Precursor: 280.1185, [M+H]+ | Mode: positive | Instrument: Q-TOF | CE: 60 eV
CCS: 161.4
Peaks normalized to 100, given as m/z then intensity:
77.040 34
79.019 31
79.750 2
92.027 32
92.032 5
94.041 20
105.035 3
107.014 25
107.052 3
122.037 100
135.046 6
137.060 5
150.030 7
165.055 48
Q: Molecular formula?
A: C14H17NO5
Q: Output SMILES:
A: COc1ccc(C(=O)NC2(C(=O)O)CCC2)c(OC)c1
